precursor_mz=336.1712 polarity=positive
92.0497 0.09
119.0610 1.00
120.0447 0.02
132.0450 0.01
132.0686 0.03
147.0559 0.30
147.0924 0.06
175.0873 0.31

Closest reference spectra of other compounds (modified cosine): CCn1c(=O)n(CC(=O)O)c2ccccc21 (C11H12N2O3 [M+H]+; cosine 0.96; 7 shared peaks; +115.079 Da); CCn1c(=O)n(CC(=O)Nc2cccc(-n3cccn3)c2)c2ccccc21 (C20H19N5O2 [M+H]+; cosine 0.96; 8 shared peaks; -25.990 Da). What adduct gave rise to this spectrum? [M+H]+. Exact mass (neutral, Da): 335.1634. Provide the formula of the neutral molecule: C20H21N3O2. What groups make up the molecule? amide, benzene ring, imidazole. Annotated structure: CCn1c(=O)n(CC(=O)Nc2ccc3c(c2)CCC3)c2ccccc21. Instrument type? Bruker timsTOF Pro 2. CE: 60 eV. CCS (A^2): 187.8.
